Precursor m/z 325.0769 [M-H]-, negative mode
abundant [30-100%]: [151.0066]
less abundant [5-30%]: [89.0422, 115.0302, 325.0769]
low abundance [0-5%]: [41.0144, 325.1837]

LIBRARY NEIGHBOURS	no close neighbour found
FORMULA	C14H19ClN2O3Si
FRAGMENTS	151.0066 C7H4ClN2-, 115.0302 C7H3N2-
SMILES	[Si](C)(C)(C)CCOCn1ccc2c(Cl)c(C(=O)O)cnc21
INSTRUMENT	Orbitrap ID-X, MSn scans merged into one pseudo-MS2
COLLISION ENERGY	stepped or merged NCE 15/20/40/60
